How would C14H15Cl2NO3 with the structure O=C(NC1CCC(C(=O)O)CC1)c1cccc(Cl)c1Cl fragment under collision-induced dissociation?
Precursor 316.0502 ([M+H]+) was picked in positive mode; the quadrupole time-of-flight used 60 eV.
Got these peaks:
74.016 : 4, 79.055 : 5, 81.071 : 6, 108.985 : 34, 144.961 : 100,
172.961 : 58, 173.960 : 2
CCS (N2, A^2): 166.1
